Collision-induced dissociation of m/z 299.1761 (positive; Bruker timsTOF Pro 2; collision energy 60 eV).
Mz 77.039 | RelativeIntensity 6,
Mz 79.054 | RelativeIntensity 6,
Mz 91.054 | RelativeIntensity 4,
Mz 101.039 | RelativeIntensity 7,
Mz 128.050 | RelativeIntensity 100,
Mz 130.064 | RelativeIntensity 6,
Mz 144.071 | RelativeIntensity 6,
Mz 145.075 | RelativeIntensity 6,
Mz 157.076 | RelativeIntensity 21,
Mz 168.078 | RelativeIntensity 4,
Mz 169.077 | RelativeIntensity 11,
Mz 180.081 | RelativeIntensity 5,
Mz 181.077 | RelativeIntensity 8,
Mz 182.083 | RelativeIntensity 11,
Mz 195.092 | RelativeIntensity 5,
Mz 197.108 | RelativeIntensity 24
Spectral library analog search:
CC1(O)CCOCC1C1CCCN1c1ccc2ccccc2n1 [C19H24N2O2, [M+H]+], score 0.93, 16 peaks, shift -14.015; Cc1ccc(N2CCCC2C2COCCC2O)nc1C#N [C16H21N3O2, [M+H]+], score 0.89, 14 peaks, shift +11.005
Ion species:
[M+H]+
Which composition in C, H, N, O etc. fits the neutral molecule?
C18H22N2O2
MS2 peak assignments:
197.108 C13H13N2+; 182.083 C12H10N2+; 169.077 C11H9N2+; 157.076 C10H9N2+; 128.050 C9H6N+
Anything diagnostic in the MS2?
77.039 = phenyl
functional_groups:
alcohol, benzene ring, pyridine, pyrrolidine
Proposed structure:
OC1CCOCC1C1CCCN1c1ccc2ccccc2n1
